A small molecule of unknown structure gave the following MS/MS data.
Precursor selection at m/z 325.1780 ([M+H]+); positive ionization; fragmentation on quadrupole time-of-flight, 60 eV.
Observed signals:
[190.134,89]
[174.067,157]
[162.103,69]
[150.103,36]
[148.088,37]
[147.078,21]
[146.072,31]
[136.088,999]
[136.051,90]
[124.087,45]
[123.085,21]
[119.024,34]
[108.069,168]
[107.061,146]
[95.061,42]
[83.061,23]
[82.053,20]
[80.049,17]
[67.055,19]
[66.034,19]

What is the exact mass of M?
324.1699
Formula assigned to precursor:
C17H21N6O+
What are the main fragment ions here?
190.134 C11H16N3+, 174.067 C9H8N3O+, 162.103 C9H12N3+, 136.088 C7H10N3+, 136.051 C6H6N3O+, 124.087 C6H10N3+, 108.069 C6H8N2+, 107.061 C6H7N2+
Assignment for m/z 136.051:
C6H6N3O+
Identify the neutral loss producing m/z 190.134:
C6H5N3O
Determine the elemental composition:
C17H20N6O
Unsaturation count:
11
What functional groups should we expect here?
aniline nitrogen, pyridine, piperidine, imidazole, pyrimidine
Annotation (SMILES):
Cc1cc(N2CCC(n3c(=O)[nH]c4cccnc43)CC2)nc(C)n1
